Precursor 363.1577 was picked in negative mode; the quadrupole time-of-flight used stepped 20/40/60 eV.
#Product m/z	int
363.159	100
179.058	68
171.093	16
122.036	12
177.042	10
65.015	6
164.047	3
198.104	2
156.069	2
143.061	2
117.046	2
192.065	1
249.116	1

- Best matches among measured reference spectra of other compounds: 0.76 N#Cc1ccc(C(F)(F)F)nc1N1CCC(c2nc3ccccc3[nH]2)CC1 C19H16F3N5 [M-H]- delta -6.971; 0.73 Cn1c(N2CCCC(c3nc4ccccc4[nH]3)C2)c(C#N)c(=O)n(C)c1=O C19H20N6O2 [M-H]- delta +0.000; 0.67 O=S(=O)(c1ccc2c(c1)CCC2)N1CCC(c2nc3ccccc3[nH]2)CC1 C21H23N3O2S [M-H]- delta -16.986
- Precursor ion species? [M-H]-
- Assigned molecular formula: C19H20N6O2
- State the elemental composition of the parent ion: C19H19N6O2-
- functional_groups: nitrile, benzene ring, piperidine, imidazole, pyrimidine
- Best-matching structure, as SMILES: C1(c2nc3ccccc3[nH]2)CCN(c2c(C#N)c(=O)n(C)c(=O)n2C)CC1
